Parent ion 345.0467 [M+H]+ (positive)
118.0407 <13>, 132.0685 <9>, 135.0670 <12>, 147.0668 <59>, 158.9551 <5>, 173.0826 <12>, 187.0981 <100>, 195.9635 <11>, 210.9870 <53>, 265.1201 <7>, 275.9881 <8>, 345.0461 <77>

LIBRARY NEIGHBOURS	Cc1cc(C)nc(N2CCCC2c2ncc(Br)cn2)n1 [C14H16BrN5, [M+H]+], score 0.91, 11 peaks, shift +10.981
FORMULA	C14H13BrN6
FRAGMENTS	210.9870 C8H8BrN2+; 195.9635 C7H5BrN2+; 187.0981 C10H11N4+; 173.0826 C9H9N4+; 147.0668 C7H7N4+; 135.0670 C6H7N4+; 132.0685 C8H8N2+; 118.0407 C6H4N3+
SMILES	Brc1cnc(C2CCCN2c2ncnc3[nH]ccc23)nc1
INSTRUMENT	Bruker timsTOF Pro 2
COLLISION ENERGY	40 eV
CCS	168.2
